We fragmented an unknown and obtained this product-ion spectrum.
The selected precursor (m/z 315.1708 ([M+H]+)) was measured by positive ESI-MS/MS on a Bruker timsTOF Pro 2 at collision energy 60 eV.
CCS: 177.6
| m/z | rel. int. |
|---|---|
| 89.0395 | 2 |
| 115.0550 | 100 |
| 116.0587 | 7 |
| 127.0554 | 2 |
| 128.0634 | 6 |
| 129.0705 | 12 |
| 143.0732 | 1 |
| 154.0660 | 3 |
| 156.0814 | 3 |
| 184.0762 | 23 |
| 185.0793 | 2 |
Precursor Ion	C18H23N2O3+
Fragments	184.0762 C12H10NO+
Formula	C18H22N2O3
Rdbe	9
Smiles	COC1CC(CO)N(C(=O)c2ccc(-c3ccccc3)n2C)C1
Name	[(2S,4R)-4-methoxy-1-(1-methyl-5-phenyl-1H-pyrrole-2-carbonyl)pyrrolidin-2-yl]methanol
